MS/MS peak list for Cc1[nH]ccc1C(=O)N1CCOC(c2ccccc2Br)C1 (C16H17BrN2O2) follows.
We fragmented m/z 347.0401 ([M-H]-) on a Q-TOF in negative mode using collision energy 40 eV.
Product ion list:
intense (> 30 %)	78.920 [Br-]
moderate (5–30 %)	347.037 [C16H16BrN2O2-],206.011,180.033,117.043,80.051 [C5H6N-]
faint (≤ 5 %)	105.045 [C6H5N2-]
